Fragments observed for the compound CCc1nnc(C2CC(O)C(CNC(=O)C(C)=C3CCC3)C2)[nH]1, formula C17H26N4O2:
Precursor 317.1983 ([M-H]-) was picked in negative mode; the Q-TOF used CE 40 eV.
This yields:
- Big peaks, 30-100%: 162.1041 [C9H12N3-]	174.1037 [C10H12N3-]	190.0988 [C10H12N3O-]
- Mid-size peaks, 5-30%: 96.0565 [C4H6N3-]	122.0704 [C6H8N3-]	124.0762 [C7H10NO-]	147.0808 [C10H11O-]	160.0883 [C9H10N3-]	164.1193 [C9H14N3-]	191.1301 [C10H15N4-]	192.1141 [C10H14N3O-]	209.1399 [C10H17N4O-]	217.1092 [C11H13N4O-]	299.1884 [C17H23N4O-]
- Small peaks, 0-5%: 136.0870 [C7H10N3-]	159.0781 [C9H9N3-]	172.0866 [C10H10N3-]	175.0758 [C11H11O2-]	235.1185 [C11H15N4O2-]	317.1975 [C17H25N4O2-]
CCS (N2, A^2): 186.7
